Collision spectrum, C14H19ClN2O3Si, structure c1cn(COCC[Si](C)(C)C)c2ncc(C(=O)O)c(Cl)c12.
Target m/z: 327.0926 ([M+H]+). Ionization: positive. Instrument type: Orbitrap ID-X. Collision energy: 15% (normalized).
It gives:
strong (above 30% of base peak):
209.0113
medium (5-30%):
73.0467, 91.0572
weak (below 5%):
179.0008, 253.0197, 271.0305, 299.0617
